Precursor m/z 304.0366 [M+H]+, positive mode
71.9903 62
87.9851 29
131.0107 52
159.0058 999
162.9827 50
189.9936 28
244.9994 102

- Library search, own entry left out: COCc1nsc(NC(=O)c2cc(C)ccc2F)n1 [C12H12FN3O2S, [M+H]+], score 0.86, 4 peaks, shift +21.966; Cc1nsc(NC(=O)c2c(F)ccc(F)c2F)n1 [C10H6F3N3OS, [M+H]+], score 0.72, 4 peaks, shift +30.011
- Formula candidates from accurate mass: C11H8F3N3O2S (+1.3 ppm), C9H19ClNO2PS2 (+3.3 ppm), C6H9ClF3N7S (+4.1 ppm), C8H15ClFN3O2S2 (+4.9 ppm); 62 CHNOPSFCl formulas within 10 ppm
- What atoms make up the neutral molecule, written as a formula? C11H8F3N3O2S
- Which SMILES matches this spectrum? c1(F)cc(F)c(F)cc1C(=O)Nc1nc(COC)ns1
- Name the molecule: 2,4,5-trifluoro-N-[3-(methoxymethyl)-1,2,4-thiadiazol-5-yl]benzamide
- Instrument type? Bruker timsTOF Pro 2
- Which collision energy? 40 eV
- CCS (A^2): 157.2
